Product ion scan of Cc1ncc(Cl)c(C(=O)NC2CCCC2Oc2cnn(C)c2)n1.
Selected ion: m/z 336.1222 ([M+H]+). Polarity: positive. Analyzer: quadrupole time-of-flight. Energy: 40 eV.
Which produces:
82.0651 ... 0.03 | 97.0411 ... 0.02 | 99.0556 ... 0.13 | 99.9953 ... 0.11 | 102.0115 ... 0.02 | 110.0607 ... 0.06 | 127.0060 ... 1.00 | 129.0215 ... 0.05 | 142.0301 ... 0.04 | 154.0171 ... 0.02 |
155.0008 ... 0.13 | 156.0459 ... 0.05 | 167.0382 ... 0.02 | 169.0528 ... 0.08 | 172.0284 ... 0.07 | 174.1026 ... 0.11 | 193.0534 ... 0.17 | 208.0656 ... 0.03 | 210.0800 ... 0.60 | 220.0641 ... 0.22
